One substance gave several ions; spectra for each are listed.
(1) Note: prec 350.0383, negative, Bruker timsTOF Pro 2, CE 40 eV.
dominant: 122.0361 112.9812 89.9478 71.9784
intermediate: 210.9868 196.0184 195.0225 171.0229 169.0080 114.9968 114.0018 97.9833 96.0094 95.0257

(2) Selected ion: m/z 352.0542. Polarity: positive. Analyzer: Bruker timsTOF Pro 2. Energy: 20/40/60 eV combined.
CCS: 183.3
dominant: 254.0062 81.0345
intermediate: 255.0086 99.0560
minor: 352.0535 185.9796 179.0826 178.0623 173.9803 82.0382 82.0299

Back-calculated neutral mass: 351.0456 from 350.0383 as [M-H]-, 351.0469 from 352.0542 as [M+H]+.
Formula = C13H13N5O3S2
Fragments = from the [M+H]+ precursor, 254.0062 C9H8N3O2S2+; 173.9803 C4H4N3OS2+; 99.0560 C4H7N2O+; 81.0345 C5H5O+
Smiles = S(CC(=O)Nc1cc(C)no1)c1nnc(NCc2ccco2)s1
